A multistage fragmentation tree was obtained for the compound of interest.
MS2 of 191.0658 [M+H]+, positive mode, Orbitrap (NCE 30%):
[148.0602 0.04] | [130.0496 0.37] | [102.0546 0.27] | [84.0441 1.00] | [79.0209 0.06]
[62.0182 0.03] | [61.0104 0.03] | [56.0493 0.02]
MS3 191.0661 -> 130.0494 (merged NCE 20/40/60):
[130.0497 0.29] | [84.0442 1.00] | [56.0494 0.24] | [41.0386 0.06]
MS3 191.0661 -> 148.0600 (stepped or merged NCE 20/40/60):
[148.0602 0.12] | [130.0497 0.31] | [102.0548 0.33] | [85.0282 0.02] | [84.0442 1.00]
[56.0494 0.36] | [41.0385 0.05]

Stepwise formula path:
C6H11N2O5+ -(CH3NO2)-> C5H8NO3+
C6H11N2O5+ -(CHNO)-> C5H10NO4+
{"formula": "C6H10N2O5", "smiles": "NC(=O)NC(CCC(=O)O)C(=O)O", "name": "Carglumic acid", "reported_from": "Homo sapiens, Caenorhabditis elegans"}
